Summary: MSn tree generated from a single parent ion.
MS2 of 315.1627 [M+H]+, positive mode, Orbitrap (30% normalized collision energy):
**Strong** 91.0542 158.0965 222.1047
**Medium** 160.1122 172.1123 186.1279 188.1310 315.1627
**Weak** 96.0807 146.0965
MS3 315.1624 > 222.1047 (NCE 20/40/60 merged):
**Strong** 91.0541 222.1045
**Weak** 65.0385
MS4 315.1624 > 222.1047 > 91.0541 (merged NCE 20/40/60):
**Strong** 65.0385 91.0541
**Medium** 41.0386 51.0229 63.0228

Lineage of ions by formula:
C19H24ClN2+ -(C6H7N)-> C13H17ClN+ -(C6H10ClN)-> C7H7+
MolecularFormula: C19H23ClN2
Report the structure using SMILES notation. ClC1(CNc2ccccc2)CCN(Cc2ccccc2)CC1
